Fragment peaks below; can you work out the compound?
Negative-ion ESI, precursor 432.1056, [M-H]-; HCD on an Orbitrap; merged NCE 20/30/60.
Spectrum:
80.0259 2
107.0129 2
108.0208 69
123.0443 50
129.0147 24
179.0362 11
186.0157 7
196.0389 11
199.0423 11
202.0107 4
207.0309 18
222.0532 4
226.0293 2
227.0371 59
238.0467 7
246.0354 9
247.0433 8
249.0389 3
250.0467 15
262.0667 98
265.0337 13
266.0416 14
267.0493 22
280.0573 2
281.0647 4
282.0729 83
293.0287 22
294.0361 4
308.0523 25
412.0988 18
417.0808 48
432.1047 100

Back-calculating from [M-H]-, 432.1056 + 1.0073 yields a neutral mass of 433.1129 Da.
formula_candidates=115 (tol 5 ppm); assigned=C22H18F3NO5; error=-1.9 ppm; rdbe=13
Major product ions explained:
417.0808 C21H14F3NO5-, loss of a methyl radical (CH3)
412.0988 C22H16F2NO5-, loss of hydrogen fluoride (FH)
222.0532 C12H7F3N-, loss of C10H10O5
123.0443 C7H7O2-, loss of C15H10F3NO3
108.0208 C6H4O2-, loss of C16H13F3NO3
Correct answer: c1(Oc2ccc(C(F)(F)F)cc2NC(=O)c2ccc(O)c(OC)c2)cccc(OC)c1 with formula C22H18F3NO5
